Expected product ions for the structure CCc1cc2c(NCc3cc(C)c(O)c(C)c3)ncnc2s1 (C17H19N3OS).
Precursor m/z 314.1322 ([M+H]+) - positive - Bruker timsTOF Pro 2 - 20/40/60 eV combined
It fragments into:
[79.055(2) C6H7+; 91.055(7) C7H7+; 105.071(2) C8H9+; 135.081(68) C9H11O+; 148.010(4) C7H4N2S+; 163.033(10) C8H7N2S+; 165.036(16); 180.060(100) C8H10N3S+; 314.133(33) C17H20N3OS+]
